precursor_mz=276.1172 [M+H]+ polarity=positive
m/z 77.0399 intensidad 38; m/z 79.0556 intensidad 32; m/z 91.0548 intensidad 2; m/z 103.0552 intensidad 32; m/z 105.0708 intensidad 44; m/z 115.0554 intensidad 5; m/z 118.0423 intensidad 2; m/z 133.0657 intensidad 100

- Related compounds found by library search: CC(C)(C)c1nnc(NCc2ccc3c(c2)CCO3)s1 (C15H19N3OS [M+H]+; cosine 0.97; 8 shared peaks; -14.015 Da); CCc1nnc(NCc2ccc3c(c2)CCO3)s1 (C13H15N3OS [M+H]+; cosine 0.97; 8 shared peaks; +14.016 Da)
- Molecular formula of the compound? C14H17N3OS
- Formula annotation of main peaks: 133.0657 C9H9O+, 105.0708 C8H9+, 77.0399 C6H5+
- Ring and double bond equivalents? 8
- What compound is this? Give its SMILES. CC(C)c1nnc(NCc2ccc3c(c2)CCO3)s1
- Which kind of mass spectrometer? Bruker timsTOF Pro 2
- CE: 60 eV
- CCS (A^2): 165.5
